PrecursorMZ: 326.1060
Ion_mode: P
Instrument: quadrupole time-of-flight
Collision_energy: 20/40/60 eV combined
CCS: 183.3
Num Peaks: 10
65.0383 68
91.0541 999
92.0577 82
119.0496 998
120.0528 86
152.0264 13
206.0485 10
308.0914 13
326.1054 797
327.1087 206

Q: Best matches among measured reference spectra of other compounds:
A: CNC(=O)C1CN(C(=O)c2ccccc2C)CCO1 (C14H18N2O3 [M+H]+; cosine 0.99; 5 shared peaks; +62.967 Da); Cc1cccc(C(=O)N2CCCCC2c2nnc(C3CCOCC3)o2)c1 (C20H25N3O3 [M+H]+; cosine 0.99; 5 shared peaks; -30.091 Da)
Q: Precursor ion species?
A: [M+H]+
Q: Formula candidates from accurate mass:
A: C11H15F4N5S (+0.9 ppm), C18H16ClN3O (+1.6 ppm), C16H12FN5O2 (+3.8 ppm); 58 CHNOPSFCl formulas within 10 ppm
Q: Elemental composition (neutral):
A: C18H16ClN3O
Q: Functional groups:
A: amide; benzene ring; pyrazole; aryl chloride
Q: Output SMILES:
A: Cc1ccccc1C(=O)Nc1cnn(-c2ccc(Cl)cc2)c1C
